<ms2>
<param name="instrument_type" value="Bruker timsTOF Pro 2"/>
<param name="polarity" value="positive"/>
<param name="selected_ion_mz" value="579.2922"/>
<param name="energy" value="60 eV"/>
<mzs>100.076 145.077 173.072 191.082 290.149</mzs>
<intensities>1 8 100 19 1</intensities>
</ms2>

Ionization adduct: [2M+H]+
Molecular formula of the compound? C15H19N3O3
Q: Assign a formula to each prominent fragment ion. 191.082 C10H11N2O2+, 173.072 C10H9N2O+, 145.077 C9H9N2+
Any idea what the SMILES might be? Cc1nc2cc(C(=O)OCCC(=O)N(C)C)ccc2n1C
